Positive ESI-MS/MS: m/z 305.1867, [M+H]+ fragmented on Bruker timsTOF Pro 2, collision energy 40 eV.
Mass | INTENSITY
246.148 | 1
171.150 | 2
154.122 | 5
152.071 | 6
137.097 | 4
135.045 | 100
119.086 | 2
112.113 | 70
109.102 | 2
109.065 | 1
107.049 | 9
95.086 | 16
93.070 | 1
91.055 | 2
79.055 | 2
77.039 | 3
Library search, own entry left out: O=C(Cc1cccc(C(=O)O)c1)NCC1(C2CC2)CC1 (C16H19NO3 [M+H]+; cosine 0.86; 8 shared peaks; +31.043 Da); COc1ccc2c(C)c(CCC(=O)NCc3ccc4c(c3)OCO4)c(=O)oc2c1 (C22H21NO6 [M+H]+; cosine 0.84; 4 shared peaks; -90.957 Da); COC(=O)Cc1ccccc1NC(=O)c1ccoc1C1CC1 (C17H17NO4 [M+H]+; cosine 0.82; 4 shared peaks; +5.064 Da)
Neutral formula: C17H24N2O3
What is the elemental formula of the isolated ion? C17H25N2O3+
Output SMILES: Cc1ccc(O)c(C(=O)NC(CC(N)=O)C2CCCCC2)c1
